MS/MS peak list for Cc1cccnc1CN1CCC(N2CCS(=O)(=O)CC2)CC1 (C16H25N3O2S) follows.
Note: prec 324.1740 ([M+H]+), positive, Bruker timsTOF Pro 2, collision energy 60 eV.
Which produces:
strong (>30%): 106.0658 [C7H8N+]
medium (5-30%): 77.0393 [C6H5+] 79.0551 [C6H7+] 131.0736 [C9H9N+] 135.0920 [C8H11N2+] 145.0840
weak (<5%): 78.0349 [C5H4N+] 94.0660 [C6H8N+] 108.0808 [C7H10N+] 117.0580 [C8H7N+] 130.0661 [C9H8N+] 132.0813 [C9H10N+] 143.0737 [C10H9N+] 144.0814 [C10H10N+] 158.0974 [C11H12N+] 159.0928 [C10H11N2+]
